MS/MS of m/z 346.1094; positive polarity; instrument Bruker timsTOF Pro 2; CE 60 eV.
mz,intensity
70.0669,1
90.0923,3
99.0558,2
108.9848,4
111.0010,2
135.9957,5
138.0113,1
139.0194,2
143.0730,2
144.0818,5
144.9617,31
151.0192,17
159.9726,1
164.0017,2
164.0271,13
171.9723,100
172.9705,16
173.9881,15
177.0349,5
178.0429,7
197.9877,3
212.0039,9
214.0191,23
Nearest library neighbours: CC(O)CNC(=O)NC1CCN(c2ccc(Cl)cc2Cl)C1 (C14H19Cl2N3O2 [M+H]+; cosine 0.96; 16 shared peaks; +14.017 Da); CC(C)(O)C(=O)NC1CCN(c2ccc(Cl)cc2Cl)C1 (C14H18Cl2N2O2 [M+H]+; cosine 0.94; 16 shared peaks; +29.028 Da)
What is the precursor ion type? [M+H]+
Exact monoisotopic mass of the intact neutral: 345.1011
Which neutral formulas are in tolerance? C12H22Cl2FN3O3 (-0.3 ppm), C15H21Cl2N3O2 (+3.0 ppm), C9H18F6N3O2P (-5.7 ppm), C22H16FNS (+9.8 ppm); 76 CHNOPSFCl formulas within 10 ppm
What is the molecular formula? C15H21Cl2N3O2
Which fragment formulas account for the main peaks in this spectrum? 214.0191 C10H10Cl2N+; 173.9881 C7H6Cl2N+; 171.9723 C7H4Cl2N+; 164.0271 C9H7ClN+; 144.9617 C6H3Cl2+
Proposed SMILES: CC(CO)N(C)C(=O)NC1CCN(c2ccc(Cl)cc2Cl)C1
